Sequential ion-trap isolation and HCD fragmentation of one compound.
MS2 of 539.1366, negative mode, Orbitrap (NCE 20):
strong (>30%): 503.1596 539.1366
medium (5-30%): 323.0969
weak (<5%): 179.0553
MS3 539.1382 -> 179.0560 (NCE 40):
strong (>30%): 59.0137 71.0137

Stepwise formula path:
C18H32ClO16- -(C12H21ClO10)-> C6H11O6-
Question: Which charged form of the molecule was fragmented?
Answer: [M+Cl]-
Question: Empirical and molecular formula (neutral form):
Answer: C18H32O16
Question: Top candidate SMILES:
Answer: OCC1OC(OC2C(O)C(CO)OC2(CO)OC2OC(CO)C(O)C(O)C2O)C(O)C(O)C1O
Question: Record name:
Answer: Melezitose
